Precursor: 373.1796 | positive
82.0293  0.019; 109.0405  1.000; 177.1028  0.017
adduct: [M+H]+
neutral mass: 372.1717
formula: C20H25ClN4O
fragments: 109.0405 C5H5N2O+
smiles: Cc1c(C(=O)NC2CCN(c3ccc(Cl)cc3)C2)cnn1C1CCCC1
instrument: Bruker timsTOF Pro 2
collision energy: 60 eV
ccs: 199.7
